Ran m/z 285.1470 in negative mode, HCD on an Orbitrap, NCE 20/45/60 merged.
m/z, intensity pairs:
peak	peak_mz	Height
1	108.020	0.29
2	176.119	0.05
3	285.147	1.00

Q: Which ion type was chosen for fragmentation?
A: [M-H]-
Q: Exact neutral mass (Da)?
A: 286.1542
Q: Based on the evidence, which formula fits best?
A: C14H18N6O
Q: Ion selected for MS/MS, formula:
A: C14H17N6O-
Q: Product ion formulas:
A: 176.119 C10H14N3-, 108.020 C4H2N3O-
Q: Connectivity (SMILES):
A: CN1CCN(c2cc(C(=O)Nc3cn[nH]c3)ccn2)CC1
